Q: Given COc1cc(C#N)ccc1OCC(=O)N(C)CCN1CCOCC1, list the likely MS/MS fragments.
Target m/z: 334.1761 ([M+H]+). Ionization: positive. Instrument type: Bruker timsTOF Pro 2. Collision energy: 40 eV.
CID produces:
mz=71.0731 int=7.6 (C4H9N+)
mz=99.0685 int=100.0 (C5H9NO+)
mz=114.0921 int=5.1 (C6H12NO+)
mz=232.0843 int=3.2
mz=247.1077 int=7.0 (C13H15N2O3+)
CCS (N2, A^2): 177.0
